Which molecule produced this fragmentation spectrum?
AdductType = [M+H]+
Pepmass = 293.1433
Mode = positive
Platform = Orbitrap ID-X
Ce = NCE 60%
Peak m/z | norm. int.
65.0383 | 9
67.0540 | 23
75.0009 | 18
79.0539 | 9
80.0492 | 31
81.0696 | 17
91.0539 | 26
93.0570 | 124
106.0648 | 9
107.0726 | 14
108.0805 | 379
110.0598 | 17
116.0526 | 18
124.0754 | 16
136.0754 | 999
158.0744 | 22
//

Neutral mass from [M+H]+: 293.1433 - 1.0073 = 292.1360 Da.
Taking C14H20N4OS from the 11 candidates at 5 ppm (+0.8 ppm error, RDBE 7).
What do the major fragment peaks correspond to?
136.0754 C8H10NO+, loss of C6H11N3S
108.0805 C7H10N+, loss of C7H11N3OS
93.0570 C6H7N+, loss of C8H14N3OS
80.0492 C5H6N+, loss of C9H15N3OS
Fragment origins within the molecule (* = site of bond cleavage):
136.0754 *Cc1c(C)cc(C)[nH]c1=O
With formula C14H20N4OS, the structure that explains the spectrum is Cc1cc(C)c(CNc2nc(C(C)(C)C)ns2)c(=O)[nH]1.
